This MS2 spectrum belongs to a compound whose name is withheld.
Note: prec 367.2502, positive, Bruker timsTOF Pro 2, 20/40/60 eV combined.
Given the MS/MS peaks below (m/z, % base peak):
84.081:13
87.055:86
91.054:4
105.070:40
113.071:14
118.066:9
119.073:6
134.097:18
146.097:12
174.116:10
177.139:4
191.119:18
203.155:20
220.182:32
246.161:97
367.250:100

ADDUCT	[M+H]+
FORMULA	C22H30N4O
SMILES	c1(N2CCN(CCNC(=O)NC(C)c3ccccc3)CC2)cccc(C)c1
NAME	3-{2-[4-(3-methylphenyl)piperazin-1-yl]ethyl}-1-(1-phenylethyl)urea
